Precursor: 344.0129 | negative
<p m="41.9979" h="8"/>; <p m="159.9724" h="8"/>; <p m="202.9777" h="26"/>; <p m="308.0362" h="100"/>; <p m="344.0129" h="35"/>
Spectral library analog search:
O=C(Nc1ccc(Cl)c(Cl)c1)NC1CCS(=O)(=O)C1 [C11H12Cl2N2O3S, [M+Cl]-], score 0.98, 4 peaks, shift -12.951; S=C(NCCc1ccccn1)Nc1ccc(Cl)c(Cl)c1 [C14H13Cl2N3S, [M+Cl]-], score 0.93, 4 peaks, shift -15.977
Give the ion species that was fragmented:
[M+Cl]-
Formula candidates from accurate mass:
C14H13Cl2N3O (-0.2 ppm), C9H9F6NO4 (-0.3 ppm), C8H18F2NO3PS2 (+0.4 ppm), C11H9FN5O3P (+2.6 ppm), C7H17FNO7PS (-4.0 ppm); 38 CHNOPSFCl formulas within 5 ppm
Formula:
C14H13Cl2N3O
Molecular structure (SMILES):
O=C(NCCc1ccncc1)Nc1ccc(Cl)c(Cl)c1
Compound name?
N-(3,4-dichlorophenyl)-N'-[2-(4-pyridinyl)ethyl]urea
Instrument:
Orbitrap ID-X
Energy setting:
15% (normalized)
